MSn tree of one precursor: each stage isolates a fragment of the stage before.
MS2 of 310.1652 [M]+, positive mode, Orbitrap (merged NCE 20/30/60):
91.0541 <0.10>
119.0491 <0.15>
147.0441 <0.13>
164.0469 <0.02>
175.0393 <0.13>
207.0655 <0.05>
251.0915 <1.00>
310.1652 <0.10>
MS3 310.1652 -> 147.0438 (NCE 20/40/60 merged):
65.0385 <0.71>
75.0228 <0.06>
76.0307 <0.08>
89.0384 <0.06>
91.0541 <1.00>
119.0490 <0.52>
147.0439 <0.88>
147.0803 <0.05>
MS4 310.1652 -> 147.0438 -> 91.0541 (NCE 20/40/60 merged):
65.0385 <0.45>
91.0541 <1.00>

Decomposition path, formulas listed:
C16H24NO5+ -(C7H17NO3)-> C9H7O2+ -(C2O2)-> C7H7+
Q: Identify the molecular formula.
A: C16H24NO5+
Q: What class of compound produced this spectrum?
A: Hydroxycinnamic acids and derivatives
Q: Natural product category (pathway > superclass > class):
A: Shikimates and Phenylpropanoids / Phenylpropanoids (C6-C3) / Cinnamic acids and derivatives
Q: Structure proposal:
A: C(=Cc1cc(OC)c(O)c(OC)c1)C(=O)OCC[N+](C)(C)C
Q: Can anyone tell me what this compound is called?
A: sinapine iodide
Q: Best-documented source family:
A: Brassicaceae
